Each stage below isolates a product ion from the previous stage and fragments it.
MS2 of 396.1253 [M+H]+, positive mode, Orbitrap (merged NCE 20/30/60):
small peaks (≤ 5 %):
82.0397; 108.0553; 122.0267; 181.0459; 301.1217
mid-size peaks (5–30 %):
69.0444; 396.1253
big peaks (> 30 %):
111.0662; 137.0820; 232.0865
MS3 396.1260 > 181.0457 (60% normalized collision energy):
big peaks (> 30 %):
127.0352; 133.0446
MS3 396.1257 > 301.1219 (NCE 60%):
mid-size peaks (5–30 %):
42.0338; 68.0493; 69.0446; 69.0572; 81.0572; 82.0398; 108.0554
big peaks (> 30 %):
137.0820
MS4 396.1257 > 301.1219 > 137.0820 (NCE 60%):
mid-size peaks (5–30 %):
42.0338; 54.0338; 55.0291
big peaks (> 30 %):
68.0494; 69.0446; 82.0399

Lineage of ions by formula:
C17H23ClN5O2S+ -(CH5NO2S)-> C16H18ClN4+ -(C10H9Cl)-> C6H9N4+
Q: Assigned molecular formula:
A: C17H22ClN5O2S
Q: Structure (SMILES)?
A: CC(NS(C)(=O)=O)c1nnc(N2CC=C(c3cccc(Cl)c3)CC2)n1C
